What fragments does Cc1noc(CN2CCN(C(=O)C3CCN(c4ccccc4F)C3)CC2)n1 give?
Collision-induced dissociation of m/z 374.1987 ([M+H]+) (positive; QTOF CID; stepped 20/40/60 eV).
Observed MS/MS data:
strong (>30%): 164.087 190.067 374.199
medium (5-30%): 99.092 122.040 162.072 192.082 290.167
Ion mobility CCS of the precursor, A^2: 194.3
